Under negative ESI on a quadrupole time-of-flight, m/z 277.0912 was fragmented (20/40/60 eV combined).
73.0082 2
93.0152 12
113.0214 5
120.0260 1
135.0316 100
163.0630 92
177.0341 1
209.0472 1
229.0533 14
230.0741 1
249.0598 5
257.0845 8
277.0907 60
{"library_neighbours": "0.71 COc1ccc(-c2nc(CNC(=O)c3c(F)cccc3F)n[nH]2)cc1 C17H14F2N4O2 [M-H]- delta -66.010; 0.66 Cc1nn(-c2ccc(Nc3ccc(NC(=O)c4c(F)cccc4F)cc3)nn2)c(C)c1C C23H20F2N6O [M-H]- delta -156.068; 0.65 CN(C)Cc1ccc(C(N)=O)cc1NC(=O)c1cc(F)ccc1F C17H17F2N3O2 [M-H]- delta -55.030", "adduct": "[M-H]-", "candidate_formulas": "C13H12F2N4O (+2.0 ppm), C16H11FN4 (+6.1 ppm), C7H14F4N4O3 (-6.2 ppm), C12H16F2O5 (+6.8 ppm); 26 CHNOPSFCl formulas within 10 ppm", "formula": "C13H12F2N4O", "precursor_ion": "C13H11F2N4O-", "rdbe": "9", "smiles": "[nH]1nc(NC(=O)c2cc(F)ccc2F)nc1C1CCC1"}
